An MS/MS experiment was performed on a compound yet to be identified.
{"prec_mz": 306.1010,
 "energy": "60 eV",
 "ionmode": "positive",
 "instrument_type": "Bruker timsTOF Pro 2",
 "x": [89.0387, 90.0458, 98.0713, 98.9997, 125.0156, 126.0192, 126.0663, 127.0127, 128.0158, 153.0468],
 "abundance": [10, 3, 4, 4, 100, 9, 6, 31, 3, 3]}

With [M+H]+ as the ion type, we get M = 306.1010 - 1.0073 = 305.0937.
Mass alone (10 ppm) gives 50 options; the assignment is C15H16ClN3O2, error +2.0 ppm, RDBE 9.
The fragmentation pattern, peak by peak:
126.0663 C5H8N3O+, loss of C10H9ClO
125.0156 C7H6Cl+, loss of C8H11N3O2; chlorobenzyl
98.0713 C4H8N3+, loss of C11H9ClO2
Substructure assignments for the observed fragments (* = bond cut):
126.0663 *Nc1nccn(C)c1=O
It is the C15H16ClN3O2 compound drawn as Cn1ccnc(NC(=O)C(C)(C)c2cccc(Cl)c2)c1=O.
